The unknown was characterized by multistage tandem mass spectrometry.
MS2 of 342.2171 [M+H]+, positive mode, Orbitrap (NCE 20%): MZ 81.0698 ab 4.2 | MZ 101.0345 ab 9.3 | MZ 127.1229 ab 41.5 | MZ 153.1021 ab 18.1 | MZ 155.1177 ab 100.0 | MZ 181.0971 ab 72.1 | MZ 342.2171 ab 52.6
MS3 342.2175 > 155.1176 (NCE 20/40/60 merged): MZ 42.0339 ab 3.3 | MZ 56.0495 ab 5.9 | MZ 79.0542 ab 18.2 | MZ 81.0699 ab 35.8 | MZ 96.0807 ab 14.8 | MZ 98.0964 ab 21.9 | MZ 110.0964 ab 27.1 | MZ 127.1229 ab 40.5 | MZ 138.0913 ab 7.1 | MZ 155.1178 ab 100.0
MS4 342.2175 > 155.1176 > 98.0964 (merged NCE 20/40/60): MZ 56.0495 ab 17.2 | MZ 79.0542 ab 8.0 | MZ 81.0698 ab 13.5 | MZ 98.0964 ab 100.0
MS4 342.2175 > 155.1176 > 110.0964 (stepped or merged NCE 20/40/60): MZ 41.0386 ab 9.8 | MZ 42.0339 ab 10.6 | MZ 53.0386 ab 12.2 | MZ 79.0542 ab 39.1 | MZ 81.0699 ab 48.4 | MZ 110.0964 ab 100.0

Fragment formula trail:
C20H28N3O2+ -(C12H13NO)-> C8H15N2O+ -(C2H3NO)-> C6H12N+
C20H28N3O2+ -(C12H13NO)-> C8H15N2O+ -(CH3NO)-> C7H12N+
FORMULA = C20H27N3O2
SMILES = CC1(CNC(=O)N2CC(=O)NC3CCCCC32)Cc2ccccc2C1
